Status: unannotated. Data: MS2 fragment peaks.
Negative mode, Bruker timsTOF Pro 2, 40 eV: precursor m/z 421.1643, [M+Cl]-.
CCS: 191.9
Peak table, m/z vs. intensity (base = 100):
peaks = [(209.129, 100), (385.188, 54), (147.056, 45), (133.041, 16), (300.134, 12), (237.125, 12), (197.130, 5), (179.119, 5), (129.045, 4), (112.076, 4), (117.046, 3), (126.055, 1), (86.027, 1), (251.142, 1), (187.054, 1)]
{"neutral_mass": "386.1954", "neutral_losses": "ClH (hydrogen chloride) to 385.188", "formula": "C20H26N4O4", "rdbe": "10", "smiles": "C1(=O)CN(C(=O)CN2CCC(C(O)C(=O)NC3CC3)CC2)c2ccccc2N1"}
